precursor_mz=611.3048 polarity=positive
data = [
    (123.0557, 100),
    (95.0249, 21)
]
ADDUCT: [2M+H]+
FORMULA: C14H19N5O3
PRECURSOR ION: C28H39N10O6+
FRAGMENTS: 123.0557 C6H7N2O+; 95.0249 C4H3N2O+
SMILES: CCn1cc(C(=O)N2CCOC(C)C2c2nc(C)no2)cn1
INSTRUMENT: Bruker timsTOF Pro 2
COLLISION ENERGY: 60 eV
CCS: 241.2
